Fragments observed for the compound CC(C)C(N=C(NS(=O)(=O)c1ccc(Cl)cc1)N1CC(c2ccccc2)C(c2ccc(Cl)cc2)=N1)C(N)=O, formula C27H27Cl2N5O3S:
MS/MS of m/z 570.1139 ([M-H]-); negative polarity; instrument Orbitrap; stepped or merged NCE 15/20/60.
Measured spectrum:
[
314.0357  100
174.9620  14
214.9681  13
270.9813  9
151.0064  6
68.0011  5
126.0112  4
250.0742  3
]
